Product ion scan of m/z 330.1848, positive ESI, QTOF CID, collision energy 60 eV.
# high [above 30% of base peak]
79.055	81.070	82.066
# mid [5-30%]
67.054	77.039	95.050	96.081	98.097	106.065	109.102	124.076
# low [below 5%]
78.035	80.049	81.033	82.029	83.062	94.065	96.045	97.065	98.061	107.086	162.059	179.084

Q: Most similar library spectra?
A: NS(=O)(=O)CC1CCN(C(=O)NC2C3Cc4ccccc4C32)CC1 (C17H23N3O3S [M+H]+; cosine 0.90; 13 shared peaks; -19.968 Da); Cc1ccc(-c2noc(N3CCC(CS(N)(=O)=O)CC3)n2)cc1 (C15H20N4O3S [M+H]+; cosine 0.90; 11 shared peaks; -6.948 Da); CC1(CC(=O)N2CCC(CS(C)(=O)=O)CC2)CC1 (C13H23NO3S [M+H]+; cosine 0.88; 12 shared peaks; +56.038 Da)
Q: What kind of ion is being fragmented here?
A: [M+H]+
Q: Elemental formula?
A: C15H27N3O3S
Q: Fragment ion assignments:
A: 106.065 C7H8N+, 98.097 C6H12N+, 96.081 C6H10N+, 95.050 C6H7O+, 82.066 C5H8N+, 81.070 C6H9+, 79.055 C6H7+, 77.039 C6H5+
Q: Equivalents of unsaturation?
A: 4
Q: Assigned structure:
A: NS(=O)(=O)CC1CCN(C(=O)NCC2(C3CC3)CCC2)CC1
Q: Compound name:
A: N-[(1-cyclopropylcyclobutyl)methyl]-4-(sulfamoylmethyl)piperidine-1-carboxamide
